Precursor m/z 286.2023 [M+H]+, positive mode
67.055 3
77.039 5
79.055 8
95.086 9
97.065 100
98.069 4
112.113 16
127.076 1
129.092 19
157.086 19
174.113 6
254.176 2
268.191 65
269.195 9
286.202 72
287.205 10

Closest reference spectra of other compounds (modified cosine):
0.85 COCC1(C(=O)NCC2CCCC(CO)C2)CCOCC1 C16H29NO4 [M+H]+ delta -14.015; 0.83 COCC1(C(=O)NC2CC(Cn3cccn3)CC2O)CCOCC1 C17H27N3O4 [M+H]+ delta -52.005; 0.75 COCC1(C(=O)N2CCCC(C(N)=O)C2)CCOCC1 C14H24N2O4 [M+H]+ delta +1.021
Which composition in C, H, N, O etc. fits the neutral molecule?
C15H27NO4
Main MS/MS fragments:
268.191 C15H26NO3+, 174.113 C8H16NO3+, 157.086 C8H13O3+, 129.092 C7H13O2+, 112.113 C7H14N+, 97.065 C6H9O+, 95.086 C7H11+, 79.055 C6H7+
In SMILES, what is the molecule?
COCC1(C(=O)NC2CCCCCC2O)CCOCC1
Instrument:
Bruker timsTOF Pro 2
Which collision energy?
20/40/60 eV combined
CCS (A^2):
165.8
